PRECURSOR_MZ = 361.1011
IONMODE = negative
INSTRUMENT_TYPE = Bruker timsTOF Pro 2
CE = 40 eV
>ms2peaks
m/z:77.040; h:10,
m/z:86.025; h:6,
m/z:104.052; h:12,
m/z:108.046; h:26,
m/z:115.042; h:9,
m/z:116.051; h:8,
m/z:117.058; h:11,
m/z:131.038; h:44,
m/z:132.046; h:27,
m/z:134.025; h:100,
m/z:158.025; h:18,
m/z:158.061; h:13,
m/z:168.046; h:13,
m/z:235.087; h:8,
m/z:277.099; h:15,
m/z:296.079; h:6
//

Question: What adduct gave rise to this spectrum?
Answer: [M-H]-
Question: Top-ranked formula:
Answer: C18H16F2N2O4
Question: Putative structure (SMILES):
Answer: O=C(Nc1ccccc1OCC(F)F)c1cccc(N2CCOC2=O)c1
